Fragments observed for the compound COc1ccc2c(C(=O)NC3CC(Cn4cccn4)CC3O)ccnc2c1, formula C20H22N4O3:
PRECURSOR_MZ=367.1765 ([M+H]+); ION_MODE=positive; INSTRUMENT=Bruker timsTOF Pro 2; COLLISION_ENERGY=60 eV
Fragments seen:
    m/z (Th)    abundance   annotation
--------------------------------------
      77.039          100        C6H5+
     101.039           42
     103.055           86
     115.042           42       C8H5N+
     116.026           62
     117.058           74       C8H7N+
     131.051           89
     143.037          101
     145.053           35
     158.061         1000     C10H8NO+
     203.082           41  C11H11N2O2+
